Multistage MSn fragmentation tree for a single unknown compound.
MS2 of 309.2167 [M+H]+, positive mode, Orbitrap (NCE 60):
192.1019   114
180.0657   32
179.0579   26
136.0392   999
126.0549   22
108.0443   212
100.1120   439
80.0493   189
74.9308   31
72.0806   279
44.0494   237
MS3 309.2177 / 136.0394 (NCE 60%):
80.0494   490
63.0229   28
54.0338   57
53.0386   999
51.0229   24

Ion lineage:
C17H29N2O3+, minus C10H23NO gives C7H6NO2+
{"formula": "C17H28N2O3", "smiles": "CCCCOc1cc(C(=O)OCCN(CC)CC)ccc1N", "name": "Oxybuprocaine"}
